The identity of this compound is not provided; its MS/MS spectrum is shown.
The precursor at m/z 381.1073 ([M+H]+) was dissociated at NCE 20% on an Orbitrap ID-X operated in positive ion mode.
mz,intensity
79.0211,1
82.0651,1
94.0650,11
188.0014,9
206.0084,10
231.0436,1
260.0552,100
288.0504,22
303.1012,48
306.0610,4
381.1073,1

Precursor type [M+H]+; M(neutral) = 381.1073 - 1.0073 = 380.1000 Da.
Taking C18H18F2N2O3S from the 82 candidates at 5 ppm (-1.6 ppm error, RDBE 10).
Top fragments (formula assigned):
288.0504 C12H12F2NO3S+, loss of C6H7N
260.0552 C11H12F2NO2S+, loss of C7H7NO
206.0084 C7H6F2NO2S+, loss of C11H13NO
94.0650 C6H8N+, loss of C12H11F2NO3S
Q: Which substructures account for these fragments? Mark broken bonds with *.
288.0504 *C(=O)C1CCN(S(=O)(=O)c2cccc(F)c2F)CC1
260.0552 *C1CCN(S(=O)(=O)c2cccc(F)c2F)CC1
94.0650 *Nc1ccccc1
So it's O=C(Nc1ccccc1)C1CCN(S(=O)(=O)c2cccc(F)c2F)CC1, which fits C18H18F2N2O3S.
